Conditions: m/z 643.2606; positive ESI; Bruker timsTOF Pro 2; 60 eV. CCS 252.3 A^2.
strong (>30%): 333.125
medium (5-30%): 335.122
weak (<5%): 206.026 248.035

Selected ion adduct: [2M+Na]+. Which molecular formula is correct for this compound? C15H22N2O3S. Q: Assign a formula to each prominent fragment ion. 333.125 C15H22N2NaO3S+. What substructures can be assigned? amide; sulfonamide; benzene ring; piperidine. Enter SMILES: Cc1ccc(S(=O)(=O)NCCC(=O)N2CCCCC2)cc1.
